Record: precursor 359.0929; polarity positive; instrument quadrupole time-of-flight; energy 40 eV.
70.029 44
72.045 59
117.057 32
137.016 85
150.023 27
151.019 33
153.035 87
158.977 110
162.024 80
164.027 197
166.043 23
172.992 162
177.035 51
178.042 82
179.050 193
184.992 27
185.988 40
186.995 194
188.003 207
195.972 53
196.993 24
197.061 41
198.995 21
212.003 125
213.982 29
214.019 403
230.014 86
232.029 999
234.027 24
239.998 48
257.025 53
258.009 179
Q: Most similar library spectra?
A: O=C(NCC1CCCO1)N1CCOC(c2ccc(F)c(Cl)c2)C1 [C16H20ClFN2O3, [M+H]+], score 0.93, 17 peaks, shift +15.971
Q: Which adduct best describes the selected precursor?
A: [M+H]+
Q: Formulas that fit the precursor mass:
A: C16H20Cl2N2O3 (+1.5 ppm), C12H13ClF2N8O (-3.5 ppm), C23H15FOS (+8.0 ppm); 129 CHNOPSFCl formulas within 10 ppm
Q: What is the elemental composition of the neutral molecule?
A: C16H20Cl2N2O3
Q: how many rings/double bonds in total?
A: 7
Q: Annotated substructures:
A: urea; benzene ring; morpholine; aryl chloride
Q: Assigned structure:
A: O=C(NC1CCOCC1)N1CCOC(c2ccc(Cl)c(Cl)c2)C1
